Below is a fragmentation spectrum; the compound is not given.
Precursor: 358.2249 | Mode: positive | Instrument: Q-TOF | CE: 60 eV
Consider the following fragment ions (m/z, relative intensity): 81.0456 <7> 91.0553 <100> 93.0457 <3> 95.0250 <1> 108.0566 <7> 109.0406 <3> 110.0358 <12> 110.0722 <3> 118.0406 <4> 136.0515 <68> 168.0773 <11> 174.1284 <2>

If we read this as [M+H]+, the neutral should be 358.2249 - 1.0073 = 357.2176 Da.
Taking C19H27N5O2 from the 28 candidates at 10 ppm (+3.2 ppm error, RDBE 9).
Explaining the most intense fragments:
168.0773 C7H10N3O2+, loss of C12H18N2
136.0515 C6H6N3O+, loss of C13H22N2O
118.0406 C6H4N3+, loss of C13H24N2O2
110.0358 C4H4N3O+, loss of C15H24N2O
108.0566 C5H6N3+, loss of C14H22N2O2
91.0553 C7H7+, loss of C12H21N5O2; benzyl/tropylium
81.0456 C4H5N2+, loss of C15H23N3O2
Fragment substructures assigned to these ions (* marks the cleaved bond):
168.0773 *C(=O)Nc1ccn(CCOC)n1
136.0515 *CCn1ccc(NC(*)=O)n1
110.0358 *C(=O)Nc1ccn(*)n1
108.0566 *CCn1ccc(N*)n1
Structure: c1(CN2CCC(NC(=O)Nc3ccn(CCOC)n3)CC2)ccccc1 (C19H27N5O2).
